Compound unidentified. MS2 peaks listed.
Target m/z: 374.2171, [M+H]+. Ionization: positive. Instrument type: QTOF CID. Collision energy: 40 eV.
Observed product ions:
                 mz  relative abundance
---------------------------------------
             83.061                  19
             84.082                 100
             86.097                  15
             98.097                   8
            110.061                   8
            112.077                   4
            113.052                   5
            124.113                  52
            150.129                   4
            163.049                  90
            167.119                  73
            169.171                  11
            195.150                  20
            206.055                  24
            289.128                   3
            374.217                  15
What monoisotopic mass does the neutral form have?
373.2089
Assign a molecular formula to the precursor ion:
C17H27F3N5O+
What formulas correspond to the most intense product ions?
206.055 C7H7F3N3O+, 195.150 C11H19N2O+, 167.119 C9H15N2O+, 163.049 C6H6F3N2+, 124.113 C8H14N+, 86.097 C5H12N+, 84.082 C5H10N+, 83.061 C4H7N2+
m/z 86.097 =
C5H12N+
Proposed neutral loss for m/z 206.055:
C10H20N2
Marker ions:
84.082 = tetrahydropyridinium (piperidine type)
Neutral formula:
C17H26F3N5O
Degree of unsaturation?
6
Which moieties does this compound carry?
tertiary amine; urea; piperidine; pyrazole; trifluoromethyl
Enter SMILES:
Cn1cc(C(NC(=O)N2CCC(N3CCCCC3)CC2)C(F)(F)F)cn1
